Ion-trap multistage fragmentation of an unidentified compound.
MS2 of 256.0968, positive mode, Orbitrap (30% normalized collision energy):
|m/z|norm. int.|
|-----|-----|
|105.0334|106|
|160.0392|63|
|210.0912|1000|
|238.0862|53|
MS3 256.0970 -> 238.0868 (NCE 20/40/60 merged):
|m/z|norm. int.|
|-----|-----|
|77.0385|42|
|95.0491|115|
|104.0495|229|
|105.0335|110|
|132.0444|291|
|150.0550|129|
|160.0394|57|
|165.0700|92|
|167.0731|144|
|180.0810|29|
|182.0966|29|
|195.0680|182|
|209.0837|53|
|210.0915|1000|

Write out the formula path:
C15H14NO3+ -(H2O)-> C15H12NO2+
Question: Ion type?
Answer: [M+H]+
Question: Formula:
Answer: C15H13NO3
Question: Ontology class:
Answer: Benzophenones
Question: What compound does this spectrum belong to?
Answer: Amfenac
Question: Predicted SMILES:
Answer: Nc1c(CC(=O)O)cccc1C(=O)c1ccccc1
